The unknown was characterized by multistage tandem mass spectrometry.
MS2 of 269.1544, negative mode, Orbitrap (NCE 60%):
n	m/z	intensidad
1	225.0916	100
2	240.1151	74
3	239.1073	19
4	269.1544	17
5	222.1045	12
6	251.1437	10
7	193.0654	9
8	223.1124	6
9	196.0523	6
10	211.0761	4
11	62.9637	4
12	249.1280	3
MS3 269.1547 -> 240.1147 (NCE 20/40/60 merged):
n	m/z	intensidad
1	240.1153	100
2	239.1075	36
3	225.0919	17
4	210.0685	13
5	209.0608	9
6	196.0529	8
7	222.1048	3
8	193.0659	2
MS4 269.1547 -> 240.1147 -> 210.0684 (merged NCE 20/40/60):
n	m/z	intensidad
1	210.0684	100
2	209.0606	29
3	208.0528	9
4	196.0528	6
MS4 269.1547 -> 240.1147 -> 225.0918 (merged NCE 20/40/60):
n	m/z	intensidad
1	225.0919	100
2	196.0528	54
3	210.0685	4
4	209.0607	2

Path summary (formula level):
C18H21O2- -(C2H5)-> C16H16O2- -(C2H6)-> C14H10O2-
C18H21O2- -(C2H5)-> C16H16O2- -(CH3)-> C15H13O2-
Question: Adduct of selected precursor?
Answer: [M-H]-
Question: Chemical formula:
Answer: C18H22O2
Question: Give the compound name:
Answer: Tetrahydromagnolol
Question: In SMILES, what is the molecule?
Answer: CCCc1ccc(O)c(-c2cc(CCC)ccc2O)c1
